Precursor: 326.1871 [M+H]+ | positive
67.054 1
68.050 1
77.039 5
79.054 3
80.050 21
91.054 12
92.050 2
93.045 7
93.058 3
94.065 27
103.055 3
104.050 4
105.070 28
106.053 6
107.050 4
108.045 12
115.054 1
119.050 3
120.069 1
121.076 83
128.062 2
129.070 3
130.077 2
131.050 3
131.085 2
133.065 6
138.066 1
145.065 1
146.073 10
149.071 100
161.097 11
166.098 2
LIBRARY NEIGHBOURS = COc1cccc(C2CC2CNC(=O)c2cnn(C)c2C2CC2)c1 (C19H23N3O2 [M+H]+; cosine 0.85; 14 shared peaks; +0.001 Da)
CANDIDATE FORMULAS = C19H23N3O2 (+2.4 ppm), C12H20FN9O (+7.2 ppm), C14H21F2N7 (-8.7 ppm); 28 CHNOPSFCl formulas within 10 ppm
FORMULA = C19H23N3O2
PRECURSOR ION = C19H24N3O2+
FRAGMENTS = 149.071 C8H9N2O+, 121.076 C7H9N2+, 105.070 C8H9+
DIAGNOSTIC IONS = 77.039 = phenyl
NAME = 3-cyclopropyl-N-{[1-(2-methoxyphenyl)cyclopropyl]methyl}-1-methyl-1H-pyrazole-4-carboxamide
SMILES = COc1ccccc1C1(CNC(=O)c2cn(C)nc2C2CC2)CC1
INSTRUMENT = Bruker timsTOF Pro 2
COLLISION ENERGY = 40 eV
CCS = 178.6
